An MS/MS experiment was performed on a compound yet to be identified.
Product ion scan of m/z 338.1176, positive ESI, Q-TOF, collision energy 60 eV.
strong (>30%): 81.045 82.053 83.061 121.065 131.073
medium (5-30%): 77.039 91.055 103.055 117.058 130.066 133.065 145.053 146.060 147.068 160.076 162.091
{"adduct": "[M+H]+", "fragments": "83.061 C4H7N2+; 82.053 C4H6N2+; 81.045 C4H5N2+", "diagnostic_ions": "91.055 = benzyl/tropylium", "formula": "C15H19N3O4S", "groups": "methoxy, sulfonamide, benzene ring, morpholine, imidazole", "smiles": "COc1cccc(C2CN(S(=O)(=O)c3cn(C)cn3)CCO2)c1"}
